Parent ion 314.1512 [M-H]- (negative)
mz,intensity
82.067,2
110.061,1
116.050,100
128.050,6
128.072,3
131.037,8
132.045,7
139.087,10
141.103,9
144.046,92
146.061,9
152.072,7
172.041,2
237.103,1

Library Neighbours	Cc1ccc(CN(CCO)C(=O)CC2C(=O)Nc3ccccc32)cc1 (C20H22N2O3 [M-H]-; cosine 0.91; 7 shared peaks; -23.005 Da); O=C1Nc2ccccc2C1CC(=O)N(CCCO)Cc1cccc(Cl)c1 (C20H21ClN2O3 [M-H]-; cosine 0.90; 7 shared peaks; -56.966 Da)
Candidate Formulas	C17H21N3O3 (+0.6 ppm), C14H25ClF3NO (+2.5 ppm), C14H28ClF2NS (-4.5 ppm), C13H27ClFNO4 (-8.8 ppm); 34 CHNOPSFCl formulas within 10 ppm
Formula	C17H21N3O3
Fragments	152.072 C8H10NO2-, 146.061 C9H8NO-, 144.046 C9H6NO-, 141.103 C7H13N2O-, 139.087 C7H11N2O-, 132.045 C8H6NO-, 131.037 C8H5NO-, 116.050 C8H6N-
Groups	amide, lactam, benzene ring, piperidine
Smiles	CNC(=O)C1CCCCN1C(=O)CC1C(=O)Nc2ccccc21
Name	N-methyl-1-[2-(2-oxo-2,3-dihydro-1H-indol-3-yl)acetyl]piperidine-2-carboxamide
Instrument	Bruker timsTOF Pro 2
Collision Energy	60 eV
Ccs	173.2
